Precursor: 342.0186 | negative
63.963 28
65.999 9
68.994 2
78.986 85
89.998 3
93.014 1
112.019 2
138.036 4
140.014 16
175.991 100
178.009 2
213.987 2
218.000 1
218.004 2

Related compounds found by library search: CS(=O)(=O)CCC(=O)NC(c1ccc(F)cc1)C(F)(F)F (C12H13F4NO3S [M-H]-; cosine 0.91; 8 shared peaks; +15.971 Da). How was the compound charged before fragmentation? [M-H]-. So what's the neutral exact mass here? 343.0257. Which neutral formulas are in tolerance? C12H13ClF3NO3S (+0.6 ppm), C6H14ClF3N5O2PS (+3.6 ppm), C12H11Cl2N5O3 (+5.8 ppm), C11H19ClNO3PS2 (+7.7 ppm); 114 CHNOPSFCl formulas within 10 ppm. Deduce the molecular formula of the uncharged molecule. C12H13ClF3NO3S. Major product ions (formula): 78.986 CH3O2S-, 63.963 O2S-. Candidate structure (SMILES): CS(=O)(=O)CCC(=O)NC(c1ccc(Cl)cc1)C(F)(F)F. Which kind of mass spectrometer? Bruker timsTOF Pro 2. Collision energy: 60 eV. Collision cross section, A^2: 168.5.
